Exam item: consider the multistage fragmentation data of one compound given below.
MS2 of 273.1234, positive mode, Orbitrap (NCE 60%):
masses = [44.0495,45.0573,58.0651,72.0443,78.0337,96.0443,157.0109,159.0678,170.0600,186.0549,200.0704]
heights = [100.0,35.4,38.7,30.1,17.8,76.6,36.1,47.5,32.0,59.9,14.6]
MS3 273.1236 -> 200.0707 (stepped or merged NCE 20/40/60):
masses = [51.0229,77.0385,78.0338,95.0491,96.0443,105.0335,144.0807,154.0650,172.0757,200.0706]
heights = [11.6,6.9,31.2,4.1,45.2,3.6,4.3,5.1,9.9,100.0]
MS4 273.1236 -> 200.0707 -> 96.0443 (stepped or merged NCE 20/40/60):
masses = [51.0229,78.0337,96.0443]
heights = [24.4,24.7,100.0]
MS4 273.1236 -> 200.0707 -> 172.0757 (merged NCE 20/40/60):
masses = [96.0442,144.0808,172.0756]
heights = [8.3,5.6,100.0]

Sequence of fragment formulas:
C15H17N2O3+ -(C3H7NO)-> C12H10NO2+ -(C7H4O)-> C5H6NO+
C15H17N2O3+ -(C3H7NO)-> C12H10NO2+ -(CO)-> C11H10NO+
Ionization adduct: [M+H]+. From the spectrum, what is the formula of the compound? C15H16N2O3. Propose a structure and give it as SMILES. CN(C)C(=O)COc1ccc(Oc2ccccn2)cc1.
